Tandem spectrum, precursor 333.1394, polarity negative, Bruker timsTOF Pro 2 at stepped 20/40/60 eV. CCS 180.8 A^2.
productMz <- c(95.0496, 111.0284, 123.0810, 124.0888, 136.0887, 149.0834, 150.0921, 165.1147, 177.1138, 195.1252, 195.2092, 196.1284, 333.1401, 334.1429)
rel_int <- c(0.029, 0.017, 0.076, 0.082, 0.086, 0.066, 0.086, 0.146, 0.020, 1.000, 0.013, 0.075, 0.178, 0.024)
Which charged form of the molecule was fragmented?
[M-H]-
Which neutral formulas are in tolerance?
C16H22N4O2S (+1.0 ppm), C14H24FN2O4P (+2.7 ppm), C11H17F3N8O (-3.2 ppm), C9H25ClFN6O2P (+5.3 ppm), C11H20F2N8S (-9.9 ppm); 53 CHNOPSFCl formulas within 10 ppm
What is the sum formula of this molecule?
C16H22N4O2S
Identify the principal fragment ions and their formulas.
195.1252 C9H15N4O-; 165.1147 C8H13N4-; 149.0834 C7H9N4-; 136.0887 C7H10N3-; 124.0888 C6H10N3-
How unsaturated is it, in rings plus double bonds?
8
Report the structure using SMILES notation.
CCCc1n[nH]c(C2CN(C(=O)CCc3ccsc3)CCO2)n1
